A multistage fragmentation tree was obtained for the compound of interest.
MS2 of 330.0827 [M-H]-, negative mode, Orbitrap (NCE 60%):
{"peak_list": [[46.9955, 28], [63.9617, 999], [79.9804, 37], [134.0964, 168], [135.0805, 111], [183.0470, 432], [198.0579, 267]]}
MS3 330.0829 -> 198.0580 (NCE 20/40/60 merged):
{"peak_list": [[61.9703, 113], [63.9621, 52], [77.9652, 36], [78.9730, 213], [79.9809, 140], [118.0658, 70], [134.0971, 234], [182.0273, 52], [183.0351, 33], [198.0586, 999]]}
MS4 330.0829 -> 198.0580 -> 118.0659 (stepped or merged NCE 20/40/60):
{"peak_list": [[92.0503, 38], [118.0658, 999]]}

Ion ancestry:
C14H20NO4S2- -(C5H8O2S)-> C9H12NO2S-
Identify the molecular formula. C14H21NO4S2. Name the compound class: Organic acids and derivatives > Carboxylic acids and derivatives > Amino acids, peptides, and analogues. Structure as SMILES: c1(S(=O)(=O)NC(CCSC)C(=O)O)ccc(C(C)C)cc1.
